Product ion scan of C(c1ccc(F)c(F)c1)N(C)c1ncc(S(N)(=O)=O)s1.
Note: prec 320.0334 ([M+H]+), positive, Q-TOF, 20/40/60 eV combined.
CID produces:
320.034, 32% C11H12F2N3O2S2+; 240.053, 6% C11H10F2N2S+; 127.036, 100%; 107.029, 5% C7H4F+; 101.020, 8%
CCS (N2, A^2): 169.6
